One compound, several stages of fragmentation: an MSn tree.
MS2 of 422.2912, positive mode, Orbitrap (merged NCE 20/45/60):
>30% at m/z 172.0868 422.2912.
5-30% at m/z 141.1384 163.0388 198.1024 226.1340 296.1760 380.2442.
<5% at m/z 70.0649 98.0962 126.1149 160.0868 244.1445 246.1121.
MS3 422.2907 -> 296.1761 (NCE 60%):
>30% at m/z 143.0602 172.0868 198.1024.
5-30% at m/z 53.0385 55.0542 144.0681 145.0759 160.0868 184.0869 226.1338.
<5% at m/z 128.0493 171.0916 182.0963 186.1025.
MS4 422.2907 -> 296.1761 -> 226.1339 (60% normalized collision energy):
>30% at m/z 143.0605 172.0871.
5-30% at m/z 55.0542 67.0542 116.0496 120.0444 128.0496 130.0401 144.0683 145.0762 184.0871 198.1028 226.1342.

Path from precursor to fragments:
C25H36N5O+ -(C7H14N2)-> C18H22N3O+ -(C4H6O)-> C14H16N3+
1. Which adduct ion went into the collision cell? [M+H]+
2. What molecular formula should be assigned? C25H35N5O
3. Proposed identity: 1-methyl-4-[4-({4-[4-(propan-2-yl)piperazin-1-yl]but-2-yn-1-yl}oxy)piperidin-1-yl]phthalazine
4. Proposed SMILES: Cc1nnc(N2CCC(OCC#CCN3CCN(C(C)C)CC3)CC2)c2ccccc12
